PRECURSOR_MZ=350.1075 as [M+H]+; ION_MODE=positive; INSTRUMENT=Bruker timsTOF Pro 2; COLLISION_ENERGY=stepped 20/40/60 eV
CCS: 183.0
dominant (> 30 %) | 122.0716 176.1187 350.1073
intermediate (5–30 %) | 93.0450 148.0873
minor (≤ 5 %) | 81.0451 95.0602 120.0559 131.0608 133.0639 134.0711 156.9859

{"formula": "C17H17ClFN3O2", "smiles": "O=C(Nc1cccnc1N1CCC(O)CC1)c1ccc(Cl)cc1F"}
